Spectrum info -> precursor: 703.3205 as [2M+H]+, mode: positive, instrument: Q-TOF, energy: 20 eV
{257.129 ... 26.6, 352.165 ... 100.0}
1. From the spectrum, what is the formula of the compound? C20H21N3O3
2. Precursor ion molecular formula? C40H43N6O6+
3. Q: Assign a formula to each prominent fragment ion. 352.165 C20H22N3O3+; 257.129 C15H17N2O2+
4. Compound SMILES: COC1CC(COc2cccnc2)N(C(=O)c2cccc3cc[nH]c23)C1
